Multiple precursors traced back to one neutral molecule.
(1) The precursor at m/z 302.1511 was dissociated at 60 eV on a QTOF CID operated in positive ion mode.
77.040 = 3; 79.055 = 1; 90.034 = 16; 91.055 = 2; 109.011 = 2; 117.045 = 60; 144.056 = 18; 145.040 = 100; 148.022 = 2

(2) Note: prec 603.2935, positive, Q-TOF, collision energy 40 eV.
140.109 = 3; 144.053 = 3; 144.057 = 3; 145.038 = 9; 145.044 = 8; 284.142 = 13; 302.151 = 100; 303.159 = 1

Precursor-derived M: 301.1438 from 302.1511 as [M+H]+; 301.1431 from 603.2935 as [2M+H]+.
Question: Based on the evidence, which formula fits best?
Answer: C16H19N3O3
Question: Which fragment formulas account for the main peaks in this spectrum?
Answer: from the [M+H]+ precursor, 145.040 C8H5N2O+; 144.056 C8H6N3+; 117.045 C7H5N2+; 90.034 C6H4N+; 77.040 C6H5+
Question: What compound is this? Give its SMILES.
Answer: O=C(NC1CC(O)C12CCOCC2)c1c[nH]c2cccnc12
